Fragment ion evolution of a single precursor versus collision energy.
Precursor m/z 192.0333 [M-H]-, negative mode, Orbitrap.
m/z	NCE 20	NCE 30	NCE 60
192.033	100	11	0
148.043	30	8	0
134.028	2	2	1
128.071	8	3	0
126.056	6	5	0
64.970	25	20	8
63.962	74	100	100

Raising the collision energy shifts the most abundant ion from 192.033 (C6H10NO4S-) to 63.962 (O2S-).
1. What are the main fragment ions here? 148.043 C5H10NO2S-; 64.970 HO2S-; 63.962 O2S-
2. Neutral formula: C6H11NO4S
3. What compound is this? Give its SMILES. O=C(O)CN1CCCCS1(=O)=O
